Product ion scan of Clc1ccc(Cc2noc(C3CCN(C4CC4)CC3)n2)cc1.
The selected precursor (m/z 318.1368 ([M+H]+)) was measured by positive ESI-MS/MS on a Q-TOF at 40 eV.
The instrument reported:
+++ [>30%]	124.113 [C8H14N+], 125.016 [C7H6Cl+], 152.108
++ [5-30%]	80.050 [C5H6N+], 82.066 [C5H8N+], 94.066 [C6H8N+], 96.081 [C6H10N+], 98.060, 108.082 [C7H10N+], 122.097 [C8H12N+], 134.097
Collision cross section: 170.0
